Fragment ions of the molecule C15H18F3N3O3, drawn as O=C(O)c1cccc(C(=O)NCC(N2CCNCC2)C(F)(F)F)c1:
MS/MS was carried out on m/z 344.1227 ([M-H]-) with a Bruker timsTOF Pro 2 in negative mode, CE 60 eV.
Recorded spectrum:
strong (>30%): 147.0245 154.0288 167.0310
medium (5-30%): 102.0345 119.0288 120.0441 126.0334 132.0451 157.0510 170.0625 183.0571
weak (<5%): 68.9983 158.0640 183.0726 184.0779 194.0430
Ion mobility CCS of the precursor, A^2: 175.1
